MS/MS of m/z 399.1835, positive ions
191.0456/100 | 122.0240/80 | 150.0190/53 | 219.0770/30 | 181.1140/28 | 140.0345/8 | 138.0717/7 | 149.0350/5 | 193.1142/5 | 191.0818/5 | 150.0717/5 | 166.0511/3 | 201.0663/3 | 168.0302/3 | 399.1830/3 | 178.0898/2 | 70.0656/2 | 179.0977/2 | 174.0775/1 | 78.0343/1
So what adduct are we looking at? [M+H]+
So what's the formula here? C21H23FN4O3
Which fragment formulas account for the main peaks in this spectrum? 219.0770 C11H11N2O3+; 193.1142 C11H14FN2+; 191.0456 C9H7N2O3+; 181.1140 C10H14FN2+; 150.0190 C7H4NO3+; 149.0350 C7H5N2O2+; 138.0717 C8H9FN+; 122.0240 C6H4NO2+
Please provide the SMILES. c1cc(N2CCN(CC3(NC(=O)c4ccc(C(=O)O)cn4)CC3)CC2)ccc1F
Instrument: Bruker timsTOF Pro 2
CE: 40 eV
CCS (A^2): 203.3
